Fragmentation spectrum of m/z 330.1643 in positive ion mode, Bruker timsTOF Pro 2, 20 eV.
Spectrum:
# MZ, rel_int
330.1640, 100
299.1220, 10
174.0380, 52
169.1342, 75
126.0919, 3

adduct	[M+H]+
candidate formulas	C18H23N3OS (+2.6 ppm), C20H21F2NO (-6.4 ppm), C13H23F4N3S (+6.5 ppm); 40 CHNOPSFCl formulas within 10 ppm
formula	C18H23N3OS
neutral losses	CH5N (methylamine) to 299.1220
smiles	CNC(=O)CC1CCN(Cc2ncc(-c3ccccc3)s2)CC1
